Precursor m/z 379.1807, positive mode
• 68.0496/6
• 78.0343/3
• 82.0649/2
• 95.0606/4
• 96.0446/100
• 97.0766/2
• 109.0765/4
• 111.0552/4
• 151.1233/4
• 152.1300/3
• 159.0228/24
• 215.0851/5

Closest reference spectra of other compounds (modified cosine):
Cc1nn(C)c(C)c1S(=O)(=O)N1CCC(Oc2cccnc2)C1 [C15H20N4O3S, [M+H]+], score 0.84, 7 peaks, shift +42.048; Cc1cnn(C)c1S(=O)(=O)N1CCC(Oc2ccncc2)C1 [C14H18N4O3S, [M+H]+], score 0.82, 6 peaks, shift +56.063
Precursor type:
[M+H]+
Top-ranked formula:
C18H26N4O3S
Which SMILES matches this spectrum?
Cc1nn(CC(C)C)c(C)c1S(=O)(=O)N1CCC(Oc2cccnc2)C1
Instrument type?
Bruker timsTOF Pro 2
Which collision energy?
60 eV
Collision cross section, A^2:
192.6
